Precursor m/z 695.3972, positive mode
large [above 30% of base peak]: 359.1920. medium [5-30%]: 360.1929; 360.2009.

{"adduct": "[2M+Na]+", "neutral_mass": "336.2025", "formula": "C16H27F3N2O2", "rdbe": "3", "instrument": "Bruker timsTOF Pro 2", "collision_energy": "20/40/60 eV combined"}
